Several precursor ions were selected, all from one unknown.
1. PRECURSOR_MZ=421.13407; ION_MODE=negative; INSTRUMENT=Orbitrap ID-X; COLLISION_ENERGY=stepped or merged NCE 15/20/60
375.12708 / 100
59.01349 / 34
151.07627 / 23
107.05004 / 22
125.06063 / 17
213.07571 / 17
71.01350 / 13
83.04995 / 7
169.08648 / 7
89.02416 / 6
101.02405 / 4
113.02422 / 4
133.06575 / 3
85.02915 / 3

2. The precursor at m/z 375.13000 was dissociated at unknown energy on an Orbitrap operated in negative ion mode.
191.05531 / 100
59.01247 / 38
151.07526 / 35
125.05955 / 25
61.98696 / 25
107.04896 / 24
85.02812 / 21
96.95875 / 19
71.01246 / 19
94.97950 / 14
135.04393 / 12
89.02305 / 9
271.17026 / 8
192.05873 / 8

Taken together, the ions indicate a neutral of 376.1359 from 421.13407 as [M+HCOO]-, 376.1373 from 375.13000 as [M-H]-.
Which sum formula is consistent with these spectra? C16H24O10. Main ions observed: from the [M-H]- precursor, 191.05531 C7H11O6-; 151.07526 C9H11O2-; 125.05955 C7H9O2-; 107.04896 C7H7O-; 85.02812 C4H5O2-. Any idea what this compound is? Mussaenosidic acid. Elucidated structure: CC1(O)CCC2C(C(=O)O)=COC(OC3OC(CO)C(O)C(O)C3O)C21.
